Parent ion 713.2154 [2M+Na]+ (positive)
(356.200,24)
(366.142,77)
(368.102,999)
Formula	C17H16FN3O4
Instrument	Bruker timsTOF Pro 2
Collision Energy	20/40/60 eV combined
Ccs	252.2
